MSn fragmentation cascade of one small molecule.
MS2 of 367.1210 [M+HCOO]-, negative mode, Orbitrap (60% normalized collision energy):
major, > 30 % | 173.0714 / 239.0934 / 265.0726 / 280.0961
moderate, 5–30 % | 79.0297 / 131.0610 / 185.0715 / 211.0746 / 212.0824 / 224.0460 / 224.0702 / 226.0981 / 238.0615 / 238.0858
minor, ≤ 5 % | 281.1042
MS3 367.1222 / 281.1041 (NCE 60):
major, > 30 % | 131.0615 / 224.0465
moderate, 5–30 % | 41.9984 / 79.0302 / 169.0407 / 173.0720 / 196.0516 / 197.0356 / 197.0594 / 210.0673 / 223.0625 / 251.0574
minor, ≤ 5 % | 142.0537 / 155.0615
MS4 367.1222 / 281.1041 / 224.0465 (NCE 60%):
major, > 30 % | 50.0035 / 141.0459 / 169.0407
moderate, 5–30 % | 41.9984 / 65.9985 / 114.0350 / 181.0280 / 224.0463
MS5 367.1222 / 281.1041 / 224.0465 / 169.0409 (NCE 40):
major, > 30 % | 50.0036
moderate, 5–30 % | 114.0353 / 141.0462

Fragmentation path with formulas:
C16H17F2N4O4-, minus CH4F2O2 gives C15H13N4O2-, minus C3H7N gives C12H6N3O2-, minus C2HNO gives C10H5N2O-
{"formula": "C15H16F2N4O2", "smiles": "CC(=O)Nc1cc(C(=O)Nc2cnn(C)c2C(F)F)ccc1C", "name": "N-[5-(difluoromethyl)-1-methyl-1H-pyrazol-4-yl]-3-acetamido-4-methylbenzamide"}
